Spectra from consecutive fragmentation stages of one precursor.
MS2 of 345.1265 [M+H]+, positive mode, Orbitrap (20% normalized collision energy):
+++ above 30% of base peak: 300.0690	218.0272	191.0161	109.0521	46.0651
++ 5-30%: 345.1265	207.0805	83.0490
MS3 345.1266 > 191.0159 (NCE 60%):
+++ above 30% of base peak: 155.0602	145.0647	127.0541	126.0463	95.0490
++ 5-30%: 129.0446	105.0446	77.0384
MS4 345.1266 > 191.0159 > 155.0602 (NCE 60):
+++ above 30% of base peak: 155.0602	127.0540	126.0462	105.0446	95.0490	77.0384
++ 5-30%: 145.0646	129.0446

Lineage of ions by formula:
C18H21N2O3S+ -(C8H14N2O)-> C10H7O2S+
- Neutral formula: C18H20N2O3S
- SMILES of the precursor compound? CN(C)C(CNS(=O)(=O)c1ccc2ccccc2c1)c1ccco1
